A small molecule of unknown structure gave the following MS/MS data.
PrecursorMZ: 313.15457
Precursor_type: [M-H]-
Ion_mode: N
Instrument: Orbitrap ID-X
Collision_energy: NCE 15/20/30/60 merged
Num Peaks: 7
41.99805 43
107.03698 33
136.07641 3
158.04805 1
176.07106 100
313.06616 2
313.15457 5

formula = C18H22N2O3
smiles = CCOc1ccc(NC(=O)NCC(C)(O)c2ccccc2)cc1
